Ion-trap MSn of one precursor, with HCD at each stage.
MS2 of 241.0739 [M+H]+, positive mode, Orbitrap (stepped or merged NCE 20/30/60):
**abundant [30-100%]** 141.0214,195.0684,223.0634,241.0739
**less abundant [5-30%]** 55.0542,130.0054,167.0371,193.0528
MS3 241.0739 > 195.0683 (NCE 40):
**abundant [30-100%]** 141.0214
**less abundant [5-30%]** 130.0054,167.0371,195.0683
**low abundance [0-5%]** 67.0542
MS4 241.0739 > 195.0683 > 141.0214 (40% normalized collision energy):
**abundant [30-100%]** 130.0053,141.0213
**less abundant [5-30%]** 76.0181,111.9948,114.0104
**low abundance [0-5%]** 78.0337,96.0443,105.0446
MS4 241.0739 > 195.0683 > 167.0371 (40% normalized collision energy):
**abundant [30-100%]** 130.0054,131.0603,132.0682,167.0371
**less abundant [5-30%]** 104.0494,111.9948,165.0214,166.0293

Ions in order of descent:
C11H14ClN2O2+ -(CH2O2)-> C10H12ClN2+ -(C4H6)-> C6H6ClN2+
C11H14ClN2O2+ -(CH2O2)-> C10H12ClN2+ -(C2H4)-> C8H8ClN2+
FORMULA	C11H13ClN2O2
SMILES	O=C(O)C1CCN(c2ccc(Cl)cn2)CC1
